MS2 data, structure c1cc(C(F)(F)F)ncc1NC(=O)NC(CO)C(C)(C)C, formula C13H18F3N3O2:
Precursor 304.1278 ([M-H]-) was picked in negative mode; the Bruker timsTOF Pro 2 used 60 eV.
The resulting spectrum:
m/z 161.033   100, 141.027   80, 121.021   36, 101.014   33, 141.033   10, 101.017   9, 94.009   7, 74.004   6, 91.030   5, 74.006   4.
